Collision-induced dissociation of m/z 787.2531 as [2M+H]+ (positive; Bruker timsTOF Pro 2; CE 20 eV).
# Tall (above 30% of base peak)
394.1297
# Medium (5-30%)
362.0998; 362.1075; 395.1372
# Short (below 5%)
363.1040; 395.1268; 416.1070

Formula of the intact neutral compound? C22H19NO6. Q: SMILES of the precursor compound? C(=O)(COc1c(C(=O)OC)ccc2ccccc12)Nc1ccc2c(c1)OCCO2.
